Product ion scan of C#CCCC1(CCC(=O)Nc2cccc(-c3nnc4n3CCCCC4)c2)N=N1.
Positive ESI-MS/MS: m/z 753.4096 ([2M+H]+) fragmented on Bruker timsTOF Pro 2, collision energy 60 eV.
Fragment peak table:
349.2033 999
229.1458 91
228.1369 85
255.1235 58
212.1188 35
228.1485 29
269.1399 29
183.0681 25
Ion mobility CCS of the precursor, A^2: 274.8
